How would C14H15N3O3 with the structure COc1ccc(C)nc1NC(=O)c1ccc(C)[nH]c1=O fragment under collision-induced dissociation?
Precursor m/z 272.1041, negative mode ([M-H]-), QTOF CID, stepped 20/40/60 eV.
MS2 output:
abundant: 108.046 [C6H6NO-]; 122.049 [C6H6N2O-]; 257.082 [C13H11N3O3-]; 272.105 [C14H14N3O3-]
less abundant: 137.072 [C7H9N2O-]
low abundance: 149.035 [C7H5N2O2-]; 240.077 [C13H10N3O2-]
Collision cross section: 166.6
